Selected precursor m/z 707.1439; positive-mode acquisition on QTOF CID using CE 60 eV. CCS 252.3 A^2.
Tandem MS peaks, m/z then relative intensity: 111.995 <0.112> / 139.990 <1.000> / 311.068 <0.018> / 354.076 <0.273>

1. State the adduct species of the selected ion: [2M+H]+
2. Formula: C17H12ClN5O2
3. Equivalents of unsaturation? 14
4. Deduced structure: Cc1c[nH]c(=O)n1-c1cccc(-c2noc(-c3ccncc3Cl)n2)c1
